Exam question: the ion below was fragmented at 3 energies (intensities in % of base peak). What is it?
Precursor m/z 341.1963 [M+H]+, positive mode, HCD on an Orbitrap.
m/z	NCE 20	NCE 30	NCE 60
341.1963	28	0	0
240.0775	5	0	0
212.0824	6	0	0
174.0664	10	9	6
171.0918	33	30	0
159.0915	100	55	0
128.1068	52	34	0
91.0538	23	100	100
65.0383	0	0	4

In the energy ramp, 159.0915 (C10H11N2+) starts as the base peak and 91.0538 (C7H7+) ends as it.
{"fragments": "171.0918 C11H11N2+; 159.0915 C10H11N2+; 128.1068 C7H14NO+; 91.0538 C7H7+", "formula": "C19H24N4O2", "smiles": "c1c(CNC(=O)N2CCOCC3(CC3)C2)cnn1Cc1ccccc1"}
